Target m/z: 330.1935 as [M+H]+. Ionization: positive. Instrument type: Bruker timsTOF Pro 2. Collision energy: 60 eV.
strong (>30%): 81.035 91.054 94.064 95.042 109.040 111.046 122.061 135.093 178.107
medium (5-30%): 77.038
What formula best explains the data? C17H23N5O2
For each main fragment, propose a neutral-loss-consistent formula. 135.093 C8H11N2+, 122.061 C7H8NO+, 94.064 C6H8N+, 81.035 C5H5O+, 77.038 C6H5+
Anyone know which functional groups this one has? amide; methoxy; pyrrolidine; pyrimidine
Identified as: N-{[(2R,4R)-4-methoxy-1-(pyrimidin-4-yl)pyrrolidin-2-yl]methyl}-1,3-dimethyl-1H-pyrrole-2-carboxamide
Annotated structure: COC1CC(CNC(=O)c2c(C)ccn2C)N(c2ccncn2)C1
